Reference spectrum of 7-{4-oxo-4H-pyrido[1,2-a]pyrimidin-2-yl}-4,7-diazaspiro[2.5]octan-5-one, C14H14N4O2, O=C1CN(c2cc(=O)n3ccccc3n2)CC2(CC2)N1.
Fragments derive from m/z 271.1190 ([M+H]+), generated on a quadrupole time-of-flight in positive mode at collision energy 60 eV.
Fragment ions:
strong (>30%): 78.034 174.067
medium (5-30%): 80.050 95.061 105.046 107.061 119.061 121.040 145.040 146.048
weak (<5%): 120.056
Ion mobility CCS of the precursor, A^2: 163.0
